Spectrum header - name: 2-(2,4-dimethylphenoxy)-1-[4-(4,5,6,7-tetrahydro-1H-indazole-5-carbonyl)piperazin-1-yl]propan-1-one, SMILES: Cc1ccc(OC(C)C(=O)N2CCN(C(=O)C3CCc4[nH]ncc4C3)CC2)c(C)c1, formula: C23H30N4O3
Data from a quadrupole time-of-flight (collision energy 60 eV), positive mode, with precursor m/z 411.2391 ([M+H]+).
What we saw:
85.0769 | 10% = C4H9N2+
87.0925 | 9% = C4H11N2+
94.0659 | 12% = C6H8N+
105.0704 | 21% = C8H9+
119.0611 | 7% = C7H7N2+
121.0766 | 100% = C7H9N2+
149.0718 | 8% = C8H9N2O+
149.0972 | 10% = C10H13O+
CCS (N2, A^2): 188.4
